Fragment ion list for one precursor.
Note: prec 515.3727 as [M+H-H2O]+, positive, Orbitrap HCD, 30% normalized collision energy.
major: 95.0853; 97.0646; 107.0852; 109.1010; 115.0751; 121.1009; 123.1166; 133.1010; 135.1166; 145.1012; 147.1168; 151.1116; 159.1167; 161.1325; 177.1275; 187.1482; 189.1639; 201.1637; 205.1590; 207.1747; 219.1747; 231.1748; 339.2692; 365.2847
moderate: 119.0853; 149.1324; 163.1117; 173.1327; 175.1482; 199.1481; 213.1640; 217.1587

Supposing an [M+H-H2O]+ ion, M works out to 515.3727 + 17.0033 = 532.3760 Da.
At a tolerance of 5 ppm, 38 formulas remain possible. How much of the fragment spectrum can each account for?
C32H52O6 -0.8 ppm, 100%
C33H48N4O2 -3.3 ppm, 97%
C28H48N6O4 +4.3 ppm, 100%
Tied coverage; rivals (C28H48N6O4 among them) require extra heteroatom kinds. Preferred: C32H52O6, -0.8 ppm, RDBE 7.
Proposed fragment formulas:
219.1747 C15H23O+, loss of C17H28O4
201.1637 C15H21+, loss of C17H30O5
151.1116 C10H15O+, loss of C22H36O4
147.1168 C11H15+, loss of C21H36O5
133.1010 C10H13+, loss of C22H38O5
121.1009 C9H13+, loss of C23H38O5
97.0646 C6H9O+, loss of C26H42O4
Q: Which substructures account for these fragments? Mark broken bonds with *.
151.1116 *CC1C(*)(C)CCC(=O)C1(C)C
97.0646 *CCC(=O)C(*)(C)C
Annotated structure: alisol A 24-acetate (C32H52O6), CC(=O)OC(C(O)CC(C)C1=C2CC(O)C3C4(C)CCC(=O)C(C)(C)C4CCC3(C)C2(C)CC1)C(C)(C)O
Any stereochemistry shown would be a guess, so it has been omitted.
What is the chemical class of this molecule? Triterpenoids
